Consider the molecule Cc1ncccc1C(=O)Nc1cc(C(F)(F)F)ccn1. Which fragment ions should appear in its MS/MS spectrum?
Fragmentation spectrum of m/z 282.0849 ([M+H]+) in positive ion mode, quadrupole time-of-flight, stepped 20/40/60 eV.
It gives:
65.040, 3; 78.035, 2; 92.050, 51; 94.066, 18; 120.045, 40; 126.016, 2; 146.022, 8; 163.048, 18; 265.059, 6; 282.086, 100
